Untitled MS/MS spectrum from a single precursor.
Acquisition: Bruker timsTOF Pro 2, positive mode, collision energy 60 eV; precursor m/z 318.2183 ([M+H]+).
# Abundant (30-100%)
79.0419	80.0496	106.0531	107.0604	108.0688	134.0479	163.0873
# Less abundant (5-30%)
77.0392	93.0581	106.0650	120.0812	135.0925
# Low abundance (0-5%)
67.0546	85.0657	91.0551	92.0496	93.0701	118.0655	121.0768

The [M+H]+ assignment implies a neutral mass of 318.2183 - 1.0073 = 317.2110 Da.
Considering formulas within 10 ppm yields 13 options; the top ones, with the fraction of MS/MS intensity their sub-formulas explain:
C11H27N9S 0.0 ppm, 77%
C18H27N3O2 +2.2 ppm, 100%
C11H24FN9O +7.1 ppm, 92%
C13H25F2N7 -9.2 ppm, 77%
The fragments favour C18H27N3O2 (+2.2 ppm; RDBE 7).
Interpretation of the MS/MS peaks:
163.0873 C9H11N2O+, loss of C9H17NO
134.0479 C7H6N2O+, loss of C11H22NO
108.0688 C6H8N2+, loss of C12H20NO2
107.0604 C6H7N2+, loss of C12H21NO2
106.0531 C6H6N2+, loss of C12H22NO2
80.0496 C5H6N+, loss of C13H22N2O2
79.0419 C5H5N+, loss of C13H23N2O2
Which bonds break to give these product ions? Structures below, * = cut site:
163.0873 *C(=O)NC(CC)c1ccncc1
134.0479 *C(=O)NC(*)c1ccncc1
108.0688 *NC(*)c1ccncc1
107.0604 *NC(*)c1ccncc1
This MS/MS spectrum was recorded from CCC(NC(=O)NC1CCOC2(CCCC2)C1)c1ccncc1, which has the formula C18H27N3O2.
